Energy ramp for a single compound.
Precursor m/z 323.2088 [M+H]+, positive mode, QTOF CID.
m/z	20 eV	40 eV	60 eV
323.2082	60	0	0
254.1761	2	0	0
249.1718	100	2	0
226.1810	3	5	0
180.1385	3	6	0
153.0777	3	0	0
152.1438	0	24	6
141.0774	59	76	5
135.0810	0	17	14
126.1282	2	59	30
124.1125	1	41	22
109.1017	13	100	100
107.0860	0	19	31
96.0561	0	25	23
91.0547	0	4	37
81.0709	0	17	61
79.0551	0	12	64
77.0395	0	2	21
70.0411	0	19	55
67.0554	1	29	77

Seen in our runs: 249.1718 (C13H21N4O+) tops the low-energy scan, 109.1017 (C8H13+) tops the high-energy scan.
Formula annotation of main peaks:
249.1718 C13H21N4O+, 152.1438 C10H18N+, 141.0774 C5H9N4O+, 135.0810 C9H11O+, 126.1282 C8H16N+, 124.1125 C8H14N+, 109.1017 C8H13+, 107.0860 C8H11+
Q: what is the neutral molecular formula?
C16H26N4O3
Which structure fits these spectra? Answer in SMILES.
CCOC(=O)C(NC(=O)C(C)n1cncn1)C1CCCCCC1
